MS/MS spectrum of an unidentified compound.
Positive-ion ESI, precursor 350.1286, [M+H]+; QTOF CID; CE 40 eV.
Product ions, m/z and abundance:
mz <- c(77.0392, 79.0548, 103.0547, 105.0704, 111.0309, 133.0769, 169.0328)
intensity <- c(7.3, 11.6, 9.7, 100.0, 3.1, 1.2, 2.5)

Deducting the [M+H]+ adduct from the precursor gives 350.1286 - 1.0073 = 349.1213 Da.
formula_candidates=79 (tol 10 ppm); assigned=C15H19N5O3S; error=+1.3 ppm; rdbe=9
Explained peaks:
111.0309 C3H3N4O+, loss of C12H17NO2S
105.0704 C8H9+, loss of C7H11N5O3S
103.0547 C8H7+, loss of C7H13N5O3S
77.0392 C6H5+, loss of C9H15N5O3S; phenyl
In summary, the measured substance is Cc1ccc(S(=O)(=O)Nc2[nH]nnc2C(=O)N2CCCC2)c(C)c1, of composition C15H19N5O3S.
